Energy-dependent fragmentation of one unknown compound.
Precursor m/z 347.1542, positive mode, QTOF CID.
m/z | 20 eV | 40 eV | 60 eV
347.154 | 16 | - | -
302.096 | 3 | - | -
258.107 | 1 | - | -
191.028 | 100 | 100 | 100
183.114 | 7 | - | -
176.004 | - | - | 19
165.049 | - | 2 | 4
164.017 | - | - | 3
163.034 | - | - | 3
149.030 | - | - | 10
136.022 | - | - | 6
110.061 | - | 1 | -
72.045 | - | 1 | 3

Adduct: [M+H]+
Fragments: 191.028 C9H7N2OS+; 176.004 C8H4N2OS+
Formula: C17H22N4O2S
Smiles: CN(C)C(=O)N1CCC(C(=O)N=c2sc3ccccc3n2C)CC1
